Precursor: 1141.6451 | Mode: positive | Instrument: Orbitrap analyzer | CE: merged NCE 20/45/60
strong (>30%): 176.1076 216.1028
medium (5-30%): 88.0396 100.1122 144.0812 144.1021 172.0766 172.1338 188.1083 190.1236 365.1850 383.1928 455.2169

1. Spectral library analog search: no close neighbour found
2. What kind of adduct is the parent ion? [M+Na]+
3. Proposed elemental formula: C60H90N6O14
4. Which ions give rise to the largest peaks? 176.1076 C11H14NO+; 144.0812 C10H10N+
5. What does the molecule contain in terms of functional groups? lactone; lactam; aniline nitrogen; benzene ring; morpholine
6. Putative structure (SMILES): CC(C)CC1C(=O)OC(Cc2ccc(N3CCOCC3)cc2)C(=O)N(C)C(CC(C)C)C(=O)OC(C)C(=O)N(C)C(CC(C)C)C(=O)OC(Cc2ccc(N3CCOCC3)cc2)C(=O)N(C)C(CC(C)C)C(=O)OC(C)C(=O)N1C
7. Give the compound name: Emodepside
